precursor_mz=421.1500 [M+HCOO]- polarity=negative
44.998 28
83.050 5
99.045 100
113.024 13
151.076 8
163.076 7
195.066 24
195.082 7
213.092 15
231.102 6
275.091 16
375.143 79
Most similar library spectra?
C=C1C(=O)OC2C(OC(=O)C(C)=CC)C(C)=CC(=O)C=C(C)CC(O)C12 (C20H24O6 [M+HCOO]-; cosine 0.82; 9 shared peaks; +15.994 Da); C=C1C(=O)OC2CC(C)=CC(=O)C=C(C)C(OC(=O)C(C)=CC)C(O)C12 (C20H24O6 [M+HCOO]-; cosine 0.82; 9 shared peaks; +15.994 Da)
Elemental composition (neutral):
C20H24O7
What's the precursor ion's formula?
C21H25O9-
Annotate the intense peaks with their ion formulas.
375.143 C20H23O7-; 275.091 C15H15O5-; 231.102 C14H15O3-; 213.092 C14H13O2-; 195.082 C14H11O-; 99.045 C5H7O2-; 83.050 C5H7O-; 44.998 CHO2-
Parent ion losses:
CH2O2 (formic acid from the adduct) to 375.143
Double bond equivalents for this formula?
9
What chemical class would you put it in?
Fatty acid esters
Q: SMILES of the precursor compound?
C=C1C(=O)CC2OC2(C)CC2OC(=O)C(=C)C2C(O)C1OC(=O)C(C)=CC
Instrument:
Orbitrap ID-X
Which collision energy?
merged NCE 15/20/60
